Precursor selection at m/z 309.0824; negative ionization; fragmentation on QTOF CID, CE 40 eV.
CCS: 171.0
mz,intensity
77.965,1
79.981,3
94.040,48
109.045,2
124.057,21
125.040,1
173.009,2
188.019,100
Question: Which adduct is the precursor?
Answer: [M-H]-
Question: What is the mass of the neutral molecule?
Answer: 310.0900
Question: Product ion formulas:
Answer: 188.019 C7H7FNO2S-, 94.040 C4H4N3-
Question: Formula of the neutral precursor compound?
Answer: C13H15FN4O2S
Question: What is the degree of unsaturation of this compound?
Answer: 8
Question: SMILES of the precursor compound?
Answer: Fc1ccc(S(=O)(=O)NCCNc2ncccn2)cc1C
